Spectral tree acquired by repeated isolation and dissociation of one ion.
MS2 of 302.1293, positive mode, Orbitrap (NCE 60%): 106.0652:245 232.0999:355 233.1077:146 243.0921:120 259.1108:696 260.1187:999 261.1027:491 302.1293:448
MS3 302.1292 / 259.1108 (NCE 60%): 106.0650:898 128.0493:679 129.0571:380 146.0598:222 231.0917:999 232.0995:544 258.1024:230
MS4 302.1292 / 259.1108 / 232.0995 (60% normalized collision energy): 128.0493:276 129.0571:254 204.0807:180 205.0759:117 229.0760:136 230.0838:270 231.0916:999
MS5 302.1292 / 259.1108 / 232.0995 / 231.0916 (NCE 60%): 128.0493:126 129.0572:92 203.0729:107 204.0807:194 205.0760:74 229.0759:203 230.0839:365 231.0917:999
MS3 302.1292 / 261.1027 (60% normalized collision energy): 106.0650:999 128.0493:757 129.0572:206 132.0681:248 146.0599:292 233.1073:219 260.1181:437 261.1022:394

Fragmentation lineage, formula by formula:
C19H16N3O+, minus C2H3N gives C17H13N2O+
Which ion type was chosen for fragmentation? [M+H]+. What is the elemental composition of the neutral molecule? C19H15N3O. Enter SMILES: c1cccc2ccn3cc(-c4ccc(NC(C)=O)cc4)nc3c12. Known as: N-(4-imidazo[2,1-a]isoquinolin-2-ylphenyl)acetamide.
